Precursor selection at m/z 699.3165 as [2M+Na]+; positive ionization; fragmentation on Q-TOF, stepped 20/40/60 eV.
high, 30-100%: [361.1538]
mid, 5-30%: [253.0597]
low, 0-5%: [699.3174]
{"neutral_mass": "338.1630", "formula": "C20H22N2O3", "precursor_ion": "C40H44N4NaO6+", "smiles": "COc1ccc(-c2ocnc2C(=O)N2CC3(CCC3)C2C2CC2)cc1"}
